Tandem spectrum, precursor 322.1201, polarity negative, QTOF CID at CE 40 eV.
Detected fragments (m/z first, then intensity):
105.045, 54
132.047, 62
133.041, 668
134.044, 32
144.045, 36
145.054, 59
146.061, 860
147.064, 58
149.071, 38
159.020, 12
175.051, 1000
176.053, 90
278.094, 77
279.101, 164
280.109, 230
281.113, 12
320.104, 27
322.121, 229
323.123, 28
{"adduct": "[M-H]-", "candidate_formulas": "C10H19ClFN7O2 (+0.3 ppm), C9H19FN7O3P (+0.8 ppm), C18H17N3O3 (+1.2 ppm), C13H17F4N3O2 (+5.2 ppm), C14H23ClFNO4 (-8.0 ppm); 42 CHNOPSFCl formulas within 10 ppm", "formula": "C18H17N3O3", "precursor_ion": "C18H16N3O3-", "groups": "amide; lactam; benzene ring", "smiles": "CC(=O)Nc1ccc(NC(=O)c2ccc3c(c2)CCC(=O)N3)cc1"}
